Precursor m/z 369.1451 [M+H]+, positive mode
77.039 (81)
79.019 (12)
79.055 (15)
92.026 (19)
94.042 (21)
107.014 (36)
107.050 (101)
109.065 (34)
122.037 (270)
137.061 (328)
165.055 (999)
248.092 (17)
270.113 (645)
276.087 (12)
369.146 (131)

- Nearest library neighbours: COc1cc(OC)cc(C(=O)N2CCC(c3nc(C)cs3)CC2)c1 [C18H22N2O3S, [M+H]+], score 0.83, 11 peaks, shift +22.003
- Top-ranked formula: C20H20N2O5
- What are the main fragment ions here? 270.113 C16H16NO3+; 165.055 C9H9O3+; 137.061 C8H9O2+; 122.037 C7H6O2+; 107.050 C7H7O+
- Molecular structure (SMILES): COc1cc(OC)cc(C(=O)Nc2ccc(CN3C(=O)CCC3=O)cc2)c1
- Which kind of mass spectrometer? Bruker timsTOF Pro 2
- CE: stepped 20/40/60 eV
- CCS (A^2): 199.5
